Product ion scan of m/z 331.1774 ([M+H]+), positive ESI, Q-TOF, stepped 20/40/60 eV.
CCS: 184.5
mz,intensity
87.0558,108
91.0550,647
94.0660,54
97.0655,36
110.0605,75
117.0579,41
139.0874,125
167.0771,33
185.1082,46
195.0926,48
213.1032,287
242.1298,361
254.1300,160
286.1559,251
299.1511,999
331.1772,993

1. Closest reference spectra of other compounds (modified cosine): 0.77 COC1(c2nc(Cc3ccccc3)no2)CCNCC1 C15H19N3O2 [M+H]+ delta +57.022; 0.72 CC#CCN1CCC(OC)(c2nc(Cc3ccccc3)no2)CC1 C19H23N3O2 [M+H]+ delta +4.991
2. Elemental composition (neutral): C17H22N4O3
3. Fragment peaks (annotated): 299.1511 C16H19N4O2+, 286.1559 C16H20N3O2+, 254.1300 C15H16N3O+, 242.1298 C14H16N3O+, 213.1032 C13H13N2O+, 139.0874 C7H11N2O+, 91.0550 C7H7+, 87.0558 C3H7N2O+
4. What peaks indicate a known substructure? 91.0550 = benzyl/tropylium
5. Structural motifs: amide; methoxy; tertiary amine; benzene ring; piperidine
6. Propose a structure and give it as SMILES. O(C)C1(c2nc(Cc3ccccc3)no2)CCN(CC(N)=O)CC1
